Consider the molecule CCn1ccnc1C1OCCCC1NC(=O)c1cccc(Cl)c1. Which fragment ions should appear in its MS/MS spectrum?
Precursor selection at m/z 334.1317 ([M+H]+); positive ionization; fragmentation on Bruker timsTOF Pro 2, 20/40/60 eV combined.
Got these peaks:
S over 30%: m/z 334.1332 [C17H21ClN3O2+],179.1184 [C10H15N2O+]
M 5 to 30%: m/z 316.1219 [C17H19ClN3O+],151.0874 [C8H11N2O+],138.9957 [C7H4ClO+],111.0002 [C6H4Cl+],110.0842 [C6H10N2+]
W up to 5%: m/z 249.0795,109.0768 [C6H9N2+],82.0532 [C4H6N2+]
